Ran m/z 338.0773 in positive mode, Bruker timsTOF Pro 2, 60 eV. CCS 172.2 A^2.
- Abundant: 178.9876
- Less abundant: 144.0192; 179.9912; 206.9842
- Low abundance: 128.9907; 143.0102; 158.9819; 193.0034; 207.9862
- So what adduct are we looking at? [M+H]+
- Elemental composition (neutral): C14H15ClF3NO3
- Top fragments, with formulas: 178.9876 C7H3ClF3+
- Write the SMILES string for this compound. COC1CC(CO)N(C(=O)c2ccc(Cl)c(C(F)(F)F)c2)C1
- Assigned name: [(2S,4S)-1-[4-chloro-3-(trifluoromethyl)benzoyl]-4-methoxypyrrolidin-2-yl]methanol
